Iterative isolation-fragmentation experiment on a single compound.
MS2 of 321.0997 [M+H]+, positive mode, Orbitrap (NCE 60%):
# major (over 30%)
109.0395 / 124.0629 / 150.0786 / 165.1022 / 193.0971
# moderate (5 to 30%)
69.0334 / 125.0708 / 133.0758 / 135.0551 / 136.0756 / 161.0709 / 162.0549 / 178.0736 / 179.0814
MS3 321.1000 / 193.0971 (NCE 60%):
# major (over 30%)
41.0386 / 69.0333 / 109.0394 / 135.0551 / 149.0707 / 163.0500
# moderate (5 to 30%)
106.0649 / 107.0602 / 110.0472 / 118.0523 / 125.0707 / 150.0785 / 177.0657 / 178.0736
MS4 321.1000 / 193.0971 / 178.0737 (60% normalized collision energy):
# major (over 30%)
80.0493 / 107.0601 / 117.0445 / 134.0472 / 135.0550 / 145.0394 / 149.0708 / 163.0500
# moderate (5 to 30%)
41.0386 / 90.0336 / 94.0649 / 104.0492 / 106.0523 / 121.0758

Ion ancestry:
C16H18ClN2O3+, minus C6H5ClO gives C10H13N2O2+, minus CH3 gives C9H10N2O2+
Question: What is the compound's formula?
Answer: C16H17ClN2O3
Question: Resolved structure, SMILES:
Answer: COc1ccc(NC(=O)C(C)(C)Oc2ccc(Cl)cc2)cn1
